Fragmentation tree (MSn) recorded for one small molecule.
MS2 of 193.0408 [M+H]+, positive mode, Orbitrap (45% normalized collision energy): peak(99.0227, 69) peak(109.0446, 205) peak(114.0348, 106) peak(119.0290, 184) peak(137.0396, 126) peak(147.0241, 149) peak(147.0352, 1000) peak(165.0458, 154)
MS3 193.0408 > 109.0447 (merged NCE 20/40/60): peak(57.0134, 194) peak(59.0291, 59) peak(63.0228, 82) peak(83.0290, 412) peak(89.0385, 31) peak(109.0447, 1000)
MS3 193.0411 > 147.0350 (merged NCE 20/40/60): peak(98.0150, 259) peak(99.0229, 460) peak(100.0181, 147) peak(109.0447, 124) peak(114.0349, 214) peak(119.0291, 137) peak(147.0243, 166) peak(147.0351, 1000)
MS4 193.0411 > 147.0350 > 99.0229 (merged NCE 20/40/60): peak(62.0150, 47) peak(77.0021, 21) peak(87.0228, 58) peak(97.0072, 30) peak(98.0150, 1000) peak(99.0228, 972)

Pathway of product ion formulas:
C9H6FN2O2+ -(CH2O2)-> C8H4FN2+ -(FHN2)-> C8H3+
Question: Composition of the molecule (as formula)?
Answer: C9H5FN2O2
Question: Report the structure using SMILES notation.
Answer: O=C(O)c1cc2ccc(F)cc2nn1
